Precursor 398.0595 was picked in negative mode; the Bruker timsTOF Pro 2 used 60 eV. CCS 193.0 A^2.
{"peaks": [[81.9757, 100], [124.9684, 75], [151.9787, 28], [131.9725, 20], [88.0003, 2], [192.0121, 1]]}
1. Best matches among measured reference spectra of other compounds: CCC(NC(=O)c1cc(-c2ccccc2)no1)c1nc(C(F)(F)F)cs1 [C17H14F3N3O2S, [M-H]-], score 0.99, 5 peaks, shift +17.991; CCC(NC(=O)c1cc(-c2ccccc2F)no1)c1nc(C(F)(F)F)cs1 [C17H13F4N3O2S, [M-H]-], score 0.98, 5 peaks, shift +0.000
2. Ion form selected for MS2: [M-H]-
3. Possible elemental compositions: C17H13F4N3O2S (+0.8 ppm), C24H14ClNO3 (+1.4 ppm), C19H14FN3O4S (-5.3 ppm), C18H13N3O8 (-8.7 ppm); 203 CHNOPSFCl formulas within 10 ppm
4. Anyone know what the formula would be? C17H13F4N3O2S
5. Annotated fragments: 151.9787 C4HF3NS-; 131.9725 C4F2NS-; 81.9757 C3NS-
6. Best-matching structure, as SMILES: CCC(NC(=O)c1cc(-c2cccc(F)c2)no1)c1nc(C(F)(F)F)cs1
